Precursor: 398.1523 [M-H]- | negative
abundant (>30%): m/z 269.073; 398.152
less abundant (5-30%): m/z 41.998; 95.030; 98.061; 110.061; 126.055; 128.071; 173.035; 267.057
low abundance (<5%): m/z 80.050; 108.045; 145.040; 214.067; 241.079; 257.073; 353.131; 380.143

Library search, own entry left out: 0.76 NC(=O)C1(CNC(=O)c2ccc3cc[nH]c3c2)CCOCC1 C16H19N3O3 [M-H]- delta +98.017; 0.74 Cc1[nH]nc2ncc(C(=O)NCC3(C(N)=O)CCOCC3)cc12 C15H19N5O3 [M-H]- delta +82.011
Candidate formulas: C21H22FN3O4 (+0.4 ppm), C9H22F5N9OS (+1.9 ppm), C16H25F4N3O2S (-2.0 ppm), C17H29F3NO2PS (-3.2 ppm), C20H27ClFNO4 (-4.2 ppm); 60 CHNOPSFCl formulas within 5 ppm
Neutral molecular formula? C21H22FN3O4
Please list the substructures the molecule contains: amide, benzene ring, aryl fluoride
Inferred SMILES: NC(=O)C1(CNC(=O)c2cccc(NC(=O)c3ccc(F)cc3)c2)CCOCC1
MS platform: Orbitrap ID-X
Which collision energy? stepped or merged NCE 20/45/60
